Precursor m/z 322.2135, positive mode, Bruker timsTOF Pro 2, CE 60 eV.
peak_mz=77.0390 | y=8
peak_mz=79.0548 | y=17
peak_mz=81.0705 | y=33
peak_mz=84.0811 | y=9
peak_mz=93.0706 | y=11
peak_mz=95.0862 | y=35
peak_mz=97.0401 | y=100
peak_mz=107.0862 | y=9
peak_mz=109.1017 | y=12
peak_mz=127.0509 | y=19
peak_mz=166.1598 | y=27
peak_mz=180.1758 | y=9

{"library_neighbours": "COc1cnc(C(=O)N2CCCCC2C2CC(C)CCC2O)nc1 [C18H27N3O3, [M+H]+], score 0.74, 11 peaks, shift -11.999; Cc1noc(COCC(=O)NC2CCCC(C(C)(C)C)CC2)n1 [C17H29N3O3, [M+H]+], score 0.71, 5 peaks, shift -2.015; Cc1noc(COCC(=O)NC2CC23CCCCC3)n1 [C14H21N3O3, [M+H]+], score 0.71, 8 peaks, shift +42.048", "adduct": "[M+H]+", "neutral_mass": "321.2052", "candidate_formulas": "C10H27N9OS (+0.9 ppm), C15H32NO4P (-2.1 ppm), C17H27N3O3 (+3.1 ppm), C17H30ClF2N (+8.5 ppm); 15 CHNOPSFCl formulas within 10 ppm", "formula": "C17H27N3O3", "fragments": "97.0401 C4H5N2O+, 95.0862 C7H11+, 81.0705 C6H9+", "smiles": "Cc1noc(COCC(=O)N2CCCC3(CCCCCC3)C2)n1"}
